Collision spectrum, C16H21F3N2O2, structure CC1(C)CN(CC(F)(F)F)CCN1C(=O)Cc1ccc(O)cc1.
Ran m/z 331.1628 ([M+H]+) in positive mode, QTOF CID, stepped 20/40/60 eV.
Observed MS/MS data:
peaks <- data.frame(mz = c(178.087, 107.050, 197.127, 331.164, 180.100, 77.039, 154.085, 79.055),
  intensity = c(100, 97, 42, 16, 9, 8, 8, 2),
  ann = c("C10H12NO2+", NA, "C8H16F3N2+", "C16H22F3N2O2+", "C8H13F3N+", "C6H5+", "C6H11F3N+", "C6H7+"))
